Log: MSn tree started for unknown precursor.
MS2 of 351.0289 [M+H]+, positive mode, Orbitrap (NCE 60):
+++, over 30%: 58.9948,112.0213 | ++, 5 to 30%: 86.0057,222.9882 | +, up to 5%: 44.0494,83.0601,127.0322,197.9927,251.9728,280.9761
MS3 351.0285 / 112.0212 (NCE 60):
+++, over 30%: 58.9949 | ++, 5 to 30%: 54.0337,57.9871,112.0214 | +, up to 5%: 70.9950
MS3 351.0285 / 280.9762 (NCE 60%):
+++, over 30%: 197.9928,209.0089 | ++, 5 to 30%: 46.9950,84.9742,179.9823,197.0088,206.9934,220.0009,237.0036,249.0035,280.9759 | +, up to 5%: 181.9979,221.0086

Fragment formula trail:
C12H11ClF3N4OS+, minus C7H5ClF3N3O gives C5H6NS+
formula: C12H10ClF3N4OS
smiles: CC(N)c1ncc(C(=O)Nc2cc(C(F)(F)F)c(Cl)cn2)s1
